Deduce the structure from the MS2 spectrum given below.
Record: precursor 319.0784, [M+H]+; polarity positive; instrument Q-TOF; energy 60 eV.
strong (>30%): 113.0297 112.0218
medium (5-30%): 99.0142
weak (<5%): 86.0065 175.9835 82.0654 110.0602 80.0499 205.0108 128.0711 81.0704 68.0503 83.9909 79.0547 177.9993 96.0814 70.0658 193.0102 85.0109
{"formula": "C12H18N2O4S2", "groups": "carboxylic acid, sulfonamide, piperidine, thiazole", "smiles": "CCc1ncc(S(=O)(=O)N2CC(C(=O)O)CCC2C)s1"}
